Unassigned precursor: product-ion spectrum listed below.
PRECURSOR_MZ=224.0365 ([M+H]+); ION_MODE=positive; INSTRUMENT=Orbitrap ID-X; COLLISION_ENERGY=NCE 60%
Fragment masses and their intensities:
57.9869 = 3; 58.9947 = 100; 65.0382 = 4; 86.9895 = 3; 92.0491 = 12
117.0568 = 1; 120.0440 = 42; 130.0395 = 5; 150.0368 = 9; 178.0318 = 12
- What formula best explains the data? C10H9NO3S
- Predicted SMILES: C(=O)(O)C1CSC(c2ccccc2O)=N1
- Identify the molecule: Dihydroaeruginoic acid
- Name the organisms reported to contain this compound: Zymoseptoria tritici, Septoria tritici
